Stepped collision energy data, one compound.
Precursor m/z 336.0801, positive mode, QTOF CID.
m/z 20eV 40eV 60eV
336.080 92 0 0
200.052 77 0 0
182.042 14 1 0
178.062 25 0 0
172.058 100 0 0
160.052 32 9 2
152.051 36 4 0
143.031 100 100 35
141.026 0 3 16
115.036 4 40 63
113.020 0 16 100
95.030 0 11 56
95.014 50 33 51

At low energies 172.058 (C8H8F2NO+) dominates the spectrum; 113.020 (C6H3F2+) does so at high energies.
- State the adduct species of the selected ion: [M+H]+
- Note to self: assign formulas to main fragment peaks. 200.052 C9H8F2NO2+; 182.042 C9H6F2NO+; 172.058 C8H8F2NO+; 152.051 C8H7FNO+; 143.031 C7H5F2O+; 115.036 C6H5F2+; 113.020 C6H3F2+
- Suggest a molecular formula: C15H11F2N3O4
- Compound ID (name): 2-(2,4-difluorophenoxy)-N-{[5-(furan-2-yl)-1,2,4-oxadiazol-3-yl]methyl}acetamide
- Structural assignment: N(Cc1noc(-c2ccco2)n1)C(=O)COc1ccc(F)cc1F
